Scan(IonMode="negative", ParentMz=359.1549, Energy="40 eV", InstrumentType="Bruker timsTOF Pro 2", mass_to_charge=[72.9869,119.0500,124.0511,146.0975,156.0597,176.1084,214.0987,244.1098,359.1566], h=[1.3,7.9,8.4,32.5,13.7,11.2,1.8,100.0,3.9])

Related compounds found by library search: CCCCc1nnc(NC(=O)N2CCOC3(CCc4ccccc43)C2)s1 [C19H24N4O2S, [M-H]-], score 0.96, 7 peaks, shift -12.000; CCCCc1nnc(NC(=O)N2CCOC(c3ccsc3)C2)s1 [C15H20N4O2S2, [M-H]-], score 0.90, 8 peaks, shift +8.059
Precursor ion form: [M-H]-
MONOISOTOPIC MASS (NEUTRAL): 360.1620
What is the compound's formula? C18H24N4O2S
Key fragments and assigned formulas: 176.1084 C11H14NO-; 156.0597 C6H10N3S-; 146.0975 C10H12N-; 119.0500 C8H7O-
So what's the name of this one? N-(5-butyl-1,3,4-thiadiazol-2-yl)-2-methyl-2-phenylmorpholine-4-carboxamide
Proposed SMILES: CCCCc1nnc(NC(=O)N2CCOC(C)(c3ccccc3)C2)s1
